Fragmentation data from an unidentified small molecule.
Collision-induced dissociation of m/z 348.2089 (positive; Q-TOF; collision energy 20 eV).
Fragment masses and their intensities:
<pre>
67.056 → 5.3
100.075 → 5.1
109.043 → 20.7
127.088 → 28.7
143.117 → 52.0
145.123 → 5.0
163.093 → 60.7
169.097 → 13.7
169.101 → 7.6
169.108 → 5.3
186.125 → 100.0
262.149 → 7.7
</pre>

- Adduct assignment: [M+H]+
- Computed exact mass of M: 347.2009
- Suggest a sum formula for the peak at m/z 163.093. C11H12F+
- Suggest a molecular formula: C19H26FN3O2
- Substructure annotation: amide, urea, benzene ring, aryl fluoride
- Any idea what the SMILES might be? CC(=O)N1CCCN(C(=O)NC(c2ccc(F)cc2)C2CCC2)CC1
